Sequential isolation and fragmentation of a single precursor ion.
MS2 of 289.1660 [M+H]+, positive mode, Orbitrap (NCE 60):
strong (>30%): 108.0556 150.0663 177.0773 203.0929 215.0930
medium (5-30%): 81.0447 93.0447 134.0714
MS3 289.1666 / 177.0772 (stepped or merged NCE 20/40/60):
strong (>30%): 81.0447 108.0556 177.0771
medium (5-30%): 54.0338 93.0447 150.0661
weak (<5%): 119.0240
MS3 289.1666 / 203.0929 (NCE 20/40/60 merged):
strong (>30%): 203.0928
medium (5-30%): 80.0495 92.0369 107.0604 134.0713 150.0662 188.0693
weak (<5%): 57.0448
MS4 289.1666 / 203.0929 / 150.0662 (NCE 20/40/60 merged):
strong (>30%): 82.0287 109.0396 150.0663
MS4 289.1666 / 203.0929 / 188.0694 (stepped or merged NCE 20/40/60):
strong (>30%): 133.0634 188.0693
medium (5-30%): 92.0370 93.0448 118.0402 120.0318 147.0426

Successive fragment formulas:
C15H21N4O2+, minus C7H12O gives C8H9N4O+
C15H21N4O2+, minus C5H10O gives C10H11N4O+, minus C3H3N gives C7H8N3O+
C15H21N4O2+, minus C5H10O gives C10H11N4O+, minus CH3 gives C9H8N4O+
FORMULA	C15H20N4O2
SMILES	c1c(C(=O)NC2CCOC(C)(C)C2)ccc2nnc(C)n12
